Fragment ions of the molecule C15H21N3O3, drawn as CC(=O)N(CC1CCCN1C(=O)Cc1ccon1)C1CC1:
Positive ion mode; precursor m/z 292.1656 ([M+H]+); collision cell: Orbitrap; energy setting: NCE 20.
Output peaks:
abundant: 126.0911 165.1386 183.1492
less abundant: 193.0972 232.1446 250.1551 292.1660
low abundance: 222.1242
